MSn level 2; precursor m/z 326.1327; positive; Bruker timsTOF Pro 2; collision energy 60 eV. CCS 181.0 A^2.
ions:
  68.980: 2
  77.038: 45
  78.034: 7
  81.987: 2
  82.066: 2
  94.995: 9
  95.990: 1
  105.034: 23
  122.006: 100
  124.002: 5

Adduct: [M+H]+
Formula: C18H19N3OS
Smiles: N#Cc1csc(CN2CCC(NC(=O)c3ccccc3)CC2)c1
